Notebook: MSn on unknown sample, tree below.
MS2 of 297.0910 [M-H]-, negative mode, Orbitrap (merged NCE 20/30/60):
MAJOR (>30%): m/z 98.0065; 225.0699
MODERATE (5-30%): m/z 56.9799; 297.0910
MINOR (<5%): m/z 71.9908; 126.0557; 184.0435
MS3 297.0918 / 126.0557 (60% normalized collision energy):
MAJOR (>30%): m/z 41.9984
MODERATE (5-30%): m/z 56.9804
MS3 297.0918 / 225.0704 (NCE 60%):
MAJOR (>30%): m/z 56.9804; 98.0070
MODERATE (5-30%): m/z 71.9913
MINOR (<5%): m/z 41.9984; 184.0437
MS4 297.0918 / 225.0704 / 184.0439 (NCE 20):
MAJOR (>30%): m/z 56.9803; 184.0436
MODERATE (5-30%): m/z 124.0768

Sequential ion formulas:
C13H17N2O4S-, minus C7H9NO2S gives C6H8NO2-
C13H17N2O4S-, minus C3H4O2 gives C10H13N2O2S-, minus C2H3N gives C8H10NO2S-
From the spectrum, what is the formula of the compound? C13H18N2O4S
Please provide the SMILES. Cc1nscc1C(=O)N(CCC(=O)O)CC1CCCO1
